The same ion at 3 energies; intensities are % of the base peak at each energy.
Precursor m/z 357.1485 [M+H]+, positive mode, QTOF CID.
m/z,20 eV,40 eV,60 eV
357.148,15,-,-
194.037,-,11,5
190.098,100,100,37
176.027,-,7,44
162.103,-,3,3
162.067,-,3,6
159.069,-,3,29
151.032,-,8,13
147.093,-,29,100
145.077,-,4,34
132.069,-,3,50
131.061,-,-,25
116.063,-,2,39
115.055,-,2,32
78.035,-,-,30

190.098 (C10H12N3O+) dominates at low energy and 147.093 (C9H11N2+) at high energy.
fragments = 194.037 C10H9ClNO+; 190.098 C10H12N3O+; 176.027 C10H7ClN+; 151.032 C9H8Cl+; 147.093 C9H11N2+; 145.077 C9H9N2+; 132.069 C8H8N2+; 116.063 C9H8+
formula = C19H21ClN4O
smiles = c1(Cl)cccc2c1CCN(C(=O)NC1CCN(c3ccccn3)C1)C2
name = 5-chloro-N-[1-(pyridin-2-yl)pyrrolidin-3-yl]-1,2,3,4-tetrahydroisoquinoline-2-carboxamide
